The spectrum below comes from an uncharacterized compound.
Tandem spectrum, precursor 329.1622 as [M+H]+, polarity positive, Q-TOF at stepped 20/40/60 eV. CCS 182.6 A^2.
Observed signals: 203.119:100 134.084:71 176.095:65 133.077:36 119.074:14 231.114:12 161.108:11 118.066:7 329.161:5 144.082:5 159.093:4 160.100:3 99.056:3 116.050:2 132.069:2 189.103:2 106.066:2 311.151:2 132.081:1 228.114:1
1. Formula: C17H20N4O3
2. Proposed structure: CC(=O)N1CCc2cc(NC(C)C(=O)Nc3cc(C)on3)ccc21
3. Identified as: 2-[(1-acetyl-2,3-dihydro-1H-indol-5-yl)amino]-N-(5-methyl-1,2-oxazol-3-yl)propanamide
